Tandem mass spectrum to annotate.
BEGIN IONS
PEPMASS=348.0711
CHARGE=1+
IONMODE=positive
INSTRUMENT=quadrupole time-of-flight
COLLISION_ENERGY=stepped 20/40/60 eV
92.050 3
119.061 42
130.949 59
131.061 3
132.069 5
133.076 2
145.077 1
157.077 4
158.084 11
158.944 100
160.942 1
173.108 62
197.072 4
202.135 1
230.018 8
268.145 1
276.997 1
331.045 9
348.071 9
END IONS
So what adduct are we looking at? [M+H]+
Q: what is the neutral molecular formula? C16H18BrN3O
Give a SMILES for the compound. CC(C)C(NCc1ccc(Br)o1)c1nc2ccccc2[nH]1
Which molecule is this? [1-(1H-1,3-benzodiazol-2-yl)-2-methylpropyl][(5-bromofuran-2-yl)methyl]amine
